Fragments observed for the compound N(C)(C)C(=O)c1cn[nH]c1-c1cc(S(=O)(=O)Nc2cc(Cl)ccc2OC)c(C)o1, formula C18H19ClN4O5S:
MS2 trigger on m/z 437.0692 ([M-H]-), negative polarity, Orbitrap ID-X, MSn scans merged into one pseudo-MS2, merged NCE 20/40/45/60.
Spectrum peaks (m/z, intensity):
{"productMz": [64.0066, 140.9987, 145.0407, 156.0214, 172.0277, 216.0775, 217.0852, 437.0691],
 "RelativeIntensity": [12, 100, 11, 13, 27, 16, 15, 10]}
